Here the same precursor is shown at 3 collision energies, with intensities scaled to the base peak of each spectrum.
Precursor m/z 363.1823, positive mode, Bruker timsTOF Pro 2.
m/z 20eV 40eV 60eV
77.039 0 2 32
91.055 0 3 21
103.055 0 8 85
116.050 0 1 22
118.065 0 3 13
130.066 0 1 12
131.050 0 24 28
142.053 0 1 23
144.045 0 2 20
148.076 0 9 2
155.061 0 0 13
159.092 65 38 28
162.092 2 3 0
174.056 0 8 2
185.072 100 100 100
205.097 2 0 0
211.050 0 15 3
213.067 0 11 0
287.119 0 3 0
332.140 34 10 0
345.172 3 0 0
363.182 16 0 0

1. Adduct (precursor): [M+H]+
2. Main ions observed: 332.140 C20H18N3O2+, 185.072 C11H9N2O+, 159.092 C10H11N2+, 155.061 C10H7N2+, 144.045 C9H6NO+, 142.053 C9H6N2+, 131.050 C9H7O+, 130.066 C9H8N+
3. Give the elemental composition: C21H22N4O2
4. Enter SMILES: CNC(=O)c1cccc(CCNC(=O)c2cn(C)nc2-c2ccccc2)c1
